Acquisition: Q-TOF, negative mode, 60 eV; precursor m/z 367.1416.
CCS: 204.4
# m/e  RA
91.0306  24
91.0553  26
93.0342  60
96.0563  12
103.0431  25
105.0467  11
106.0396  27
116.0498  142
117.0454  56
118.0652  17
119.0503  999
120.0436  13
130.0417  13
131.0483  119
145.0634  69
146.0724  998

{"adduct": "[M-H]-", "formula": "C19H20N4O4", "smiles": "Cc1cc2ncc(C(=O)NC(C)c3ccc(OCC(=O)O)cc3)c(C)n2n1"}
